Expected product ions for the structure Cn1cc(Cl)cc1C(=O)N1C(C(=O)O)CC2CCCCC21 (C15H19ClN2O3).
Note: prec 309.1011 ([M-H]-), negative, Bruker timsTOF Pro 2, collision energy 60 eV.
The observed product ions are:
99.9953	25	C4H3ClN-
114.0109	100	C5H5ClN-
139.9905	5	C6H3ClNO-
148.0761	4	C9H10NO-
150.0926	6	C9H12NO-
